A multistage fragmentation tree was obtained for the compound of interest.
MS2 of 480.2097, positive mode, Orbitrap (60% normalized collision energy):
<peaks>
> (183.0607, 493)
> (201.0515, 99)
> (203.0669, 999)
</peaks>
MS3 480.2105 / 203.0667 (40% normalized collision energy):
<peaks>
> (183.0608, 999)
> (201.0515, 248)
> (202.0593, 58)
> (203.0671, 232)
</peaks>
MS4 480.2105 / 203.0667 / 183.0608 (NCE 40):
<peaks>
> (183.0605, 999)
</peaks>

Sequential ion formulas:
C27H28F2N3O3+, minus C14H19N3O3 gives C13H9F2+, minus FH gives C13H8F+
{"adduct": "[M+H]+", "formula": "C27H27F2N3O3", "smiles": "c1(CC(NC(=O)N2CCN(C(c3ccc(F)cc3)c3ccc(F)cc3)CC2)C(=O)O)ccccc1"}
